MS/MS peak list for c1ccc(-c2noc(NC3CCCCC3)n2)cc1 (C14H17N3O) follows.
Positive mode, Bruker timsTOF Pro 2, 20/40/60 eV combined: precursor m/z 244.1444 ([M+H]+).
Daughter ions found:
Intense [over 30%]:
119.0612
Moderate [5 to 30%]:
77.0393 83.0861 244.1451
Faint [up to 5%]:
162.0667 92.0503
